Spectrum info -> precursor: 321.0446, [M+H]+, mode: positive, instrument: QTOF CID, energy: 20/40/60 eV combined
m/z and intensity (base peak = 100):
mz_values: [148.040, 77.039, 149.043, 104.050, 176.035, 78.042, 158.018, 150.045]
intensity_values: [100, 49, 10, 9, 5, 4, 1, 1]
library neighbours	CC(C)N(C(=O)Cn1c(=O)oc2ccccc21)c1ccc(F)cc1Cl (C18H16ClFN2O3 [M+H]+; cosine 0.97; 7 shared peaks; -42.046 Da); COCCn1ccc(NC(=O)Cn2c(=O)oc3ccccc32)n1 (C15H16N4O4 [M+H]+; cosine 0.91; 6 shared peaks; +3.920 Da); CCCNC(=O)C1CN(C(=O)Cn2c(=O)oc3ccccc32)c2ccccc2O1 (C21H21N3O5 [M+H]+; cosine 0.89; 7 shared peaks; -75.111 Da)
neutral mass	320.0364
formula	C15H10ClFN2O3
fragments	176.035 C9H6NO3+, 104.050 C7H6N+, 77.039 C6H5+
diagnostic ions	77.039 = phenyl
smiles	O=C(Cn1c(=O)oc2ccccc21)Nc1ccc(Cl)cc1F
